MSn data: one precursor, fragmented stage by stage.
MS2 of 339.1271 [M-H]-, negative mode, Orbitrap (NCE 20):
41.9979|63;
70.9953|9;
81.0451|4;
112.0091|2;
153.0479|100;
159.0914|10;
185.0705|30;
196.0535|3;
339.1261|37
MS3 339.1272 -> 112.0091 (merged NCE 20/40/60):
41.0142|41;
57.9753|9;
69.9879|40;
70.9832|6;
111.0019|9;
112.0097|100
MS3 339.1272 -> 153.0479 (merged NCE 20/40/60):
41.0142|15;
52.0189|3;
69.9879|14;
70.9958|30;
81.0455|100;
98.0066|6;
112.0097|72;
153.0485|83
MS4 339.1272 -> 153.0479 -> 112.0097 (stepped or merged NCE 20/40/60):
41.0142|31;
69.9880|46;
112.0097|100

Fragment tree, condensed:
C18H19N4OS- -(C14H15N2O)-> C4H4N2S-
formula: C18H20N4OS
smiles: Cc1nc(NC2CC2)sc1C(=O)NCCc1c[nH]c2ccccc12
